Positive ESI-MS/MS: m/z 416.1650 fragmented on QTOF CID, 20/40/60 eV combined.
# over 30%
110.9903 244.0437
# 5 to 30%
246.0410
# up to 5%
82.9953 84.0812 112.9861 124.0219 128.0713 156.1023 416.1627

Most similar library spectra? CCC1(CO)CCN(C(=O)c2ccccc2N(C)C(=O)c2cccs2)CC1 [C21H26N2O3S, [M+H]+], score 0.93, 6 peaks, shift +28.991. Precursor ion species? [M+H]+. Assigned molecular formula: C21H25N3O4S. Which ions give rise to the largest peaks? 244.0437 C13H10NO2S+; 156.1023 C8H14NO2+; 110.9903 C5H3OS+. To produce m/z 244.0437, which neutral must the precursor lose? C8H16N2O2. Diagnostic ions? 84.0812 = tetrahydropyridinium (piperidine type). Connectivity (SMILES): CCOC(=O)N1CCC(NC(=O)c2ccccc2N(C)C(=O)c2cccs2)CC1.
